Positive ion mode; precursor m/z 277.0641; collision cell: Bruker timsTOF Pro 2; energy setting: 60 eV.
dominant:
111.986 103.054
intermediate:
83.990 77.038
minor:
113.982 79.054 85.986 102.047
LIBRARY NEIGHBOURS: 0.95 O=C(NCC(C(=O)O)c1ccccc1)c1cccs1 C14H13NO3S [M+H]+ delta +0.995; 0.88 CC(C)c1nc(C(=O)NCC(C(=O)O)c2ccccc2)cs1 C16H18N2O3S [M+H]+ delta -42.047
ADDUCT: [M+H]+
NEUTRAL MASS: 276.0569
FORMULA: C13H12N2O3S
FRAGMENTS: 111.986 C4H2NOS+, 103.054 C8H7+, 83.990 C3H2NS+
DIAGNOSTIC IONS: 77.038 = phenyl
RDBE: 9
GROUPS: carboxylic acid; amide; benzene ring; thiazole
SMILES: c1cccc(C(CNC(=O)c2cscn2)C(=O)O)c1
